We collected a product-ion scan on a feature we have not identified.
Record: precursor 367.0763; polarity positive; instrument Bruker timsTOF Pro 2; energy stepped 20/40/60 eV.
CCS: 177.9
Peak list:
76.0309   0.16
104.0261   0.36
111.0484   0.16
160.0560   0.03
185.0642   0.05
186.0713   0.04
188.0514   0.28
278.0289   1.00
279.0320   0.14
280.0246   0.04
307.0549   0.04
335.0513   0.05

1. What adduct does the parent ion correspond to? [M+H]+
2. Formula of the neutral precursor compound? C16H15FN2O5S
3. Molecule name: methyl 2-({3-[(4-fluorophenyl)sulfamoyl]phenyl}formamido)acetate
4. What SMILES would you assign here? COC(=O)CNC(=O)c1cccc(S(=O)(=O)Nc2ccc(F)cc2)c1
